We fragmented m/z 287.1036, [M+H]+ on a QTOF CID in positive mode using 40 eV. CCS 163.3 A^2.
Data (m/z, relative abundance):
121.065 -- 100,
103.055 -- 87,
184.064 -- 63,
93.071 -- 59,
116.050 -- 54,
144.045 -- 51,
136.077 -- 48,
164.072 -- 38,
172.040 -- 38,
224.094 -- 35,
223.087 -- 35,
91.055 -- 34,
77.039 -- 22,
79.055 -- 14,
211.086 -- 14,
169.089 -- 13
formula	C15H14N2O4
smiles	O=C(O)c1ccc(C(=O)N2CCCC2c2ccco2)cn1
